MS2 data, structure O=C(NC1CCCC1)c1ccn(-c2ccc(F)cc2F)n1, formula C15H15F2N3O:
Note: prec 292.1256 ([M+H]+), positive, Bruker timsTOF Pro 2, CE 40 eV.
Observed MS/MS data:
strong (>30%): 207.037 [C10H5F2N2O+]
medium (5-30%): 152.031 159.036
weak (<5%): 178.035 [C9H4F2N2+] 179.042 [C9H5F2N2+]
Ion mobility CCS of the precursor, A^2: 167.8
